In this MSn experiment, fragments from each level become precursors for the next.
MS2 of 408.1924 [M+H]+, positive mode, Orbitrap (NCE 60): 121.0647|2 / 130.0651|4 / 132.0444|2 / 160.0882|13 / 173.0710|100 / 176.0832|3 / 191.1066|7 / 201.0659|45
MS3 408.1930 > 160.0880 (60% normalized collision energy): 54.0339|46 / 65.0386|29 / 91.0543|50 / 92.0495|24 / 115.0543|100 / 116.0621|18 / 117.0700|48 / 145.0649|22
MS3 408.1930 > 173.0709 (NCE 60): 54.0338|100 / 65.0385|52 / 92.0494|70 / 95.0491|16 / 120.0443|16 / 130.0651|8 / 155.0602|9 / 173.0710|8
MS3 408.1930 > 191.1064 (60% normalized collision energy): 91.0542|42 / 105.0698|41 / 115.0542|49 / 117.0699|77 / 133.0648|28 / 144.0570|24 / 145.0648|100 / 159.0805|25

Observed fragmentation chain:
C23H26N3O4+ -(C12H14N3O3)-> C11H12O+
C23H26N3O4+ -(C13H17NO3)-> C10H9N2O+
C23H26N3O4+ -(C11H11N3O2)-> C12H15O2+
- Give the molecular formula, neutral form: C23H25N3O4
- SMILES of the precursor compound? COc1ccc(C2CCCN2C(=O)CCc2nc(=O)c3ccccc3[nH]2)cc1OC
- What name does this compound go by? 2-{3-[2-(3,4-dimethoxyphenyl)pyrrolidin-1-yl]-3-oxopropyl}-3,4-dihydroquinazolin-4-one
